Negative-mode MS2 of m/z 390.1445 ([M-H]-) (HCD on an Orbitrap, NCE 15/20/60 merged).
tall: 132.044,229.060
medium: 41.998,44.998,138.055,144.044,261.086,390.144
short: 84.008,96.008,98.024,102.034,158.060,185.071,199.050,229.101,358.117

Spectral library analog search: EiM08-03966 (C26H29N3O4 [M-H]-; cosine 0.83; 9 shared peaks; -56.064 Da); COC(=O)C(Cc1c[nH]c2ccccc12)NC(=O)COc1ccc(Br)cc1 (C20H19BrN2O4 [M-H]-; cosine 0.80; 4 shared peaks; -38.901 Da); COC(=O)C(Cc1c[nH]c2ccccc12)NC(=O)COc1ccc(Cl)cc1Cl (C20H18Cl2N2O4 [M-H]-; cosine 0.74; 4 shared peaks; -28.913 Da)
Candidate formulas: C14H25N5O6S (-2.0 ppm), C22H21N3O4 (-3.7 ppm), C12H25ClF3N7S (-3.8 ppm); 59 CHNOPSFCl formulas within 5 ppm
Identify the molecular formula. C22H21N3O4
Formula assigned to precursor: C22H20N3O4-
MS2 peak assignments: 261.086 C13H13N2O4-, 229.060 C12H9N2O3-, 144.044 C9H6NO-, 132.044 C8H6NO-, 44.998 CHO2-, 41.998 CNO-
Detected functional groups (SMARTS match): ester; amide; lactam; methoxy; benzene ring; indole
Enter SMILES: COC(=O)C(Cc1c[nH]c2ccccc12)NC(=O)CN1Cc2ccccc2C1=O
